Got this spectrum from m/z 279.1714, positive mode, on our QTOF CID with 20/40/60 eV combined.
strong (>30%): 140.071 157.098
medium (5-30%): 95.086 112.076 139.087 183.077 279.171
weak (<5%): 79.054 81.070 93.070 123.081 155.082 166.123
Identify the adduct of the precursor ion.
[M+H]+
What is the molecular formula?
C15H22N2O3
Canonical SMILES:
O=C(CC1=CCCCC1)NCCN1C(=O)CCCC1=O
